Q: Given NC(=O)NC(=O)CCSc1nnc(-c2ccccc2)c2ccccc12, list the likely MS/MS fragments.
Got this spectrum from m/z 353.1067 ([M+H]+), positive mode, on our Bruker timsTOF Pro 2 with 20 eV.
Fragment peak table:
115.051: 3, 239.065: 100, 293.075: 62, 336.081: 24
